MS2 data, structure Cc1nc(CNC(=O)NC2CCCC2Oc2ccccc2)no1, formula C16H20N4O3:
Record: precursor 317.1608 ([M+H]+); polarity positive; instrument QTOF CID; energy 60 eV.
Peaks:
Dominant [>30%]:
67.055	77.039	84.081
Intermediate [5-30%]:
65.039	95.050	107.049
Minor [<5%]:
79.054	114.064
